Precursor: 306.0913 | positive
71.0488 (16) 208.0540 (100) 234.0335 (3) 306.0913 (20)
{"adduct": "[M+H]+", "neutral_mass": "305.0834", "candidate_formulas": "C12H9F2N7O (+1.2 ppm), C14H15N3O3S (+2.0 ppm), C13H17ClFNO4 (+3.3 ppm), C11H13F6NO2 (-3.4 ppm), C17H11F4N (+4.1 ppm); 29 CHNOPSFCl formulas within 5 ppm", "formula": "C14H15N3O3S", "fragments": "208.0540 C9H10N3OS+, 71.0488 C4H7O+", "smiles": "COc1ccc(-c2nnc(NC(=O)C3CCCO3)s2)cc1", "instrument": "Orbitrap ID-X", "collision_energy": "30% (normalized)"}
